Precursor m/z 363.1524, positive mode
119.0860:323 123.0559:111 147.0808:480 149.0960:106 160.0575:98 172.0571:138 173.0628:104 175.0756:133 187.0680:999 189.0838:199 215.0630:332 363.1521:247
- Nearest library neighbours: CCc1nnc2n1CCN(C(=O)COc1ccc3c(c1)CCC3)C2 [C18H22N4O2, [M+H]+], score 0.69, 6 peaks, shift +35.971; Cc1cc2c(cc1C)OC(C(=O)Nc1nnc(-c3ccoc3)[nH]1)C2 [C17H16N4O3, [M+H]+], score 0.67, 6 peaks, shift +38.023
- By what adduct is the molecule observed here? [M+H]+
- Empirical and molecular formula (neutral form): C19H20F2N2O3
- Structure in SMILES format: Cc1cc2c(cc1C)OC(C(=O)NCc1ccnc(OCC(F)F)c1)C2
- Exam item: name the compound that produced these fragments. N-{[2-(2,2-difluoroethoxy)pyridin-4-yl]methyl}-5,6-dimethyl-2,3-dihydro-1-benzofuran-2-carboxamide
- Instrument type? Bruker timsTOF Pro 2
- Energy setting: 40 eV
- CCS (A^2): 182.1
